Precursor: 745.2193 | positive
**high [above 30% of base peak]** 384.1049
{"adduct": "[2M+Na]+", "neutral_mass": "361.1150", "formula": "C17H14F3N5O", "instrument": "Bruker timsTOF Pro 2", "collision_energy": "40 eV", "ccs": "266.8"}
